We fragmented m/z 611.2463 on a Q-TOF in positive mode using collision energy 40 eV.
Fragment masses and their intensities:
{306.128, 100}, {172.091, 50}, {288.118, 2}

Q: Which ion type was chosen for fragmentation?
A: [2M+H]+
Q: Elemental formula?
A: C15H19N3O2S
Q: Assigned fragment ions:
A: 172.091 C7H14N3S+
Q: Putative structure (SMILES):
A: CC(C)(C)c1nnc(CNC(=O)Cc2cccc(O)c2)s1
Q: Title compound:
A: N-[(5-tert-butyl-1,3,4-thiadiazol-2-yl)methyl]-2-(3-hydroxyphenyl)acetamide
